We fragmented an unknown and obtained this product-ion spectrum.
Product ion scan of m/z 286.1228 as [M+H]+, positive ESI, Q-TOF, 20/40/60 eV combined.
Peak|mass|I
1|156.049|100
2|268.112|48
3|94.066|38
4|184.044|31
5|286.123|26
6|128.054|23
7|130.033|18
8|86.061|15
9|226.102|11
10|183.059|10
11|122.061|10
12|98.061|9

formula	C12H19N3O3S
smiles	CC(=O)NCCNC(=O)C1CSC2(C)CCC(=O)N12
name	N-[2-({7a-methyl-5-oxo-hexahydropyrrolo[2,1-b][1,3]thiazol-3-yl}formamido)ethyl]acetamide
